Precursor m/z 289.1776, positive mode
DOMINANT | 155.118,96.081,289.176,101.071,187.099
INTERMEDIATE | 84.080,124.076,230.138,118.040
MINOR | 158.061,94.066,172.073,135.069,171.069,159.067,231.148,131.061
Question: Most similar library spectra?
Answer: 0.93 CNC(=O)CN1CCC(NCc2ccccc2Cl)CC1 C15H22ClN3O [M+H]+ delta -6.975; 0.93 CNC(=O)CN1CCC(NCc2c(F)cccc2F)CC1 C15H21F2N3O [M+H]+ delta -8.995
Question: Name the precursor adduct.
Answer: [M+H]+
Question: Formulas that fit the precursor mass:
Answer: C16H23F3O (+0.8 ppm), C14H20N6O (+1.6 ppm), C13H24F4O2 (-3.2 ppm), C9H20F4N6 (+6.1 ppm), C8H22F2N6O3 (-6.3 ppm); 14 CHNOPSFCl formulas within 10 ppm
Question: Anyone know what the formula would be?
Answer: C14H20N6O
Question: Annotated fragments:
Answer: 187.099 C10H11N4+, 155.118 C8H15N2O+, 101.071 C4H9N2O+, 96.081 C6H10N+, 84.080 C5H10N+
Question: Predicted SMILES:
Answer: CNC(=O)CN1CCC(Nc2ccc(C#N)c(N)n2)CC1
Question: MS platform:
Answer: Bruker timsTOF Pro 2
Question: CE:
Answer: stepped 20/40/60 eV
Question: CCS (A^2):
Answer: 178.8
